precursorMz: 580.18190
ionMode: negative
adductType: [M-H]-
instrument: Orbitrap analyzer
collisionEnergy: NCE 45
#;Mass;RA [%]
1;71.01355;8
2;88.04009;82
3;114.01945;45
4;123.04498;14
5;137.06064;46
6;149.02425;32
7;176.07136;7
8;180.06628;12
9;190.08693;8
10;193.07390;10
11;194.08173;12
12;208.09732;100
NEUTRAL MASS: 581.1897
PRECURSOR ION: C30H30NO11-
FRAGMENTS: 208.09732 C11H14NO3-; 194.08173 C10H12NO3-; 180.06628 C9H10NO3-; 149.02425 C8H5O3-; 137.06064 C8H9O2-; 123.04498 C7H7O2-; 114.01945 C4H4NO3-; 88.04009 C3H6NO2-
FORMULA: C30H31NO11
RDBE: 16
GROUPS: carboxylic acid; ester; amide; phenol; methoxy; benzene ring
SMILES: COc1cc(C)c(C(=O)Oc2cc(C)c(C(=O)Oc3cc(C)c(C(=O)NC(C)C(=O)O)c(O)c3)c(OC)c2)c(OC)c1
NAME: Amidepsine E
